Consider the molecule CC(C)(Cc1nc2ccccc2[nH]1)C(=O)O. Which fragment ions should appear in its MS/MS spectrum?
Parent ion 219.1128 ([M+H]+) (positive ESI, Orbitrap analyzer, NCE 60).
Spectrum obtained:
ABUNDANT (>30%) | 173.1071 158.0836 132.0679 131.0601
LESS ABUNDANT (5-30%) | 119.0601 92.0492 157.0758 133.0757 55.0540 145.0758
LOW ABUNDANCE (<5%) | 65.0383 104.0495 91.0539
